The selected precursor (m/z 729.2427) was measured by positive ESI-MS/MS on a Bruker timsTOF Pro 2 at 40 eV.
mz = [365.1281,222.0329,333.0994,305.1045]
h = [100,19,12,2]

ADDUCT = [2M+H]+
FORMULA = C18H21ClN2O4
GROUPS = ester, amide, lactam, methoxy, benzene ring, piperidine, aryl chloride
SMILES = COC(=O)C1CCN(C(=O)c2ccc(Cl)c(N3CCCC3=O)c2)CC1
NAME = methyl 1-[4-chloro-3-(2-oxopyrrolidin-1-yl)benzoyl]piperidine-4-carboxylate
